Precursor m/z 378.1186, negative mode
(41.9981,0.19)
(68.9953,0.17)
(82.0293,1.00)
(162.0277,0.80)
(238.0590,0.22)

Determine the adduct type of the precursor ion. [M-H]-. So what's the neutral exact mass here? 379.1256. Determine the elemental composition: C17H16F3N5O2. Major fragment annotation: 238.0590 C11H7F3N3-, 162.0277 C5H3F3N3-, 82.0293 C4H4NO-. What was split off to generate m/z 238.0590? C6H8N2O2. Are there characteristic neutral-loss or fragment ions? 41.9981 = cyanate. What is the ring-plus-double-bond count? 11. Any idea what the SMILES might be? O=C1CC(CNC(=O)c2cccc(Nc3nccc(C(F)(F)F)n3)c2)CN1. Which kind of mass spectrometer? Orbitrap ID-X. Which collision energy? NCE 60%.
